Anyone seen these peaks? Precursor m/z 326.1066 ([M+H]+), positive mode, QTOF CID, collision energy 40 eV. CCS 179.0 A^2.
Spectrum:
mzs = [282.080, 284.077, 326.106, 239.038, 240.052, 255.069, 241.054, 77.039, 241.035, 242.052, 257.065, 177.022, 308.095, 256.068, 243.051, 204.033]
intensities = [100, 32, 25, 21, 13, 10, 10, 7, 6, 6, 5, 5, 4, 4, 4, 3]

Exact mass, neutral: 325.0982. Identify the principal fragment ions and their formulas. 282.080 C16H13ClN3+, 241.054 C14H10ClN2+, 239.038 C14H8ClN2+. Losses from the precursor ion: C4H9NO (morpholine) to 239.038. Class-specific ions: 77.039 = phenyl. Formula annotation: C18H16ClN3O. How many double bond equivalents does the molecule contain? 12. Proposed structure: Clc1ccc2nc(N3CCOCC3)nc(-c3ccccc3)c2c1.
